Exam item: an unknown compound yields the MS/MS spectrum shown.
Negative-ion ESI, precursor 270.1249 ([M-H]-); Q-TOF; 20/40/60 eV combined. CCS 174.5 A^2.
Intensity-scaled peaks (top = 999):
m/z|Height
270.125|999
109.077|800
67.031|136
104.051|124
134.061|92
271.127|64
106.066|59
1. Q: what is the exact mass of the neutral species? 271.1321
2. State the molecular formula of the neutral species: C15H17N3O2
3. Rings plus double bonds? 9
4. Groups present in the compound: amide; benzene ring; pyrazole
5. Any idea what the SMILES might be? CC(C)n1cc(C(=O)Nc2ccc3c(c2)COC3)cn1
